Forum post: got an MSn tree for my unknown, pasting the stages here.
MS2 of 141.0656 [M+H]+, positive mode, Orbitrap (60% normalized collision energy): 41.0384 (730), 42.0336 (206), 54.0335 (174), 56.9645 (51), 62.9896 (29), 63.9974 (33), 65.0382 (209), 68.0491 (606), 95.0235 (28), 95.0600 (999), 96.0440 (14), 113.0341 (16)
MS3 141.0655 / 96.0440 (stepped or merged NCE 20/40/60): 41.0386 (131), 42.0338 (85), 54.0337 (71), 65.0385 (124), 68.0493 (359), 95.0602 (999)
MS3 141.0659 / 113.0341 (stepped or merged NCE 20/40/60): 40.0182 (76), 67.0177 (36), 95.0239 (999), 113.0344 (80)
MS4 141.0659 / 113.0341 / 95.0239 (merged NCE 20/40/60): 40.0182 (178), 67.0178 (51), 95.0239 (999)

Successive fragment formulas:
C6H9N2O2+, minus CH3NO gives C5H6NO+
C6H9N2O2+, minus C2H4 gives C4H5N2O2+, minus H2O gives C4H3N2O+
Neutral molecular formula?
C6H8N2O2
SMILES:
Cc1cnn(CC(=O)O)c1
